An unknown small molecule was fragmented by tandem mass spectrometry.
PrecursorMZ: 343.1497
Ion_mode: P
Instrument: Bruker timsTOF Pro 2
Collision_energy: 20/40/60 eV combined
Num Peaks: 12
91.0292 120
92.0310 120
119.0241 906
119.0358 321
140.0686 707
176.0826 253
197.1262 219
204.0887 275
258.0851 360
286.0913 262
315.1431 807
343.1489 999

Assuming [M+H]+, what neutral mass results? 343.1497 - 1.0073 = 342.1424 Da.
Even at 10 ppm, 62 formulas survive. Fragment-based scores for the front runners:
C10H19N10O2P -1.7 ppm, 89%
C11H19ClN10O -2.2 ppm, 89%
C14H17F3N6O +2.4 ppm, 100%
C16H18N6O3 -4.7 ppm, 73%
Most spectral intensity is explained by C14H17F3N6O; it sits at +2.4 ppm with RDBE 8.
Which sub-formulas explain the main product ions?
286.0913 C11H11F3N5O+, loss of C3H7N
204.0887 C9H10N5O+, loss of C5H8F3N
197.1262 C8H16F3N2+, loss of C6H2N4O
140.0686 C5H9F3N+, loss of C9H9N5O
92.0310 C3H4F2N+, loss of C11H14FN5O
Substructure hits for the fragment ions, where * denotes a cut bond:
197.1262 *N1CC(C)N(CC(F)(F)F)C(C)C1
These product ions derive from CC1CN(C(=O)c2ccc3[nH]nnc3n2)CC(C)N1CC(F)(F)F, molecular formula C14H17F3N6O.
Caveat: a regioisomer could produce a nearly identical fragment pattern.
